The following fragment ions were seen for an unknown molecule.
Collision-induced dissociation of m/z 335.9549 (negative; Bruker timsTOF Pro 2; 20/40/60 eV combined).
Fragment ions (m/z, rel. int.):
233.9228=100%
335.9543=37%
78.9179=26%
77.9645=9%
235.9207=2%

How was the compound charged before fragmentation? [M-H]-
Formula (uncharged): C10H12BrNO5S
Give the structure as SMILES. CC(O)(CNS(=O)(=O)c1ccccc1Br)C(=O)O
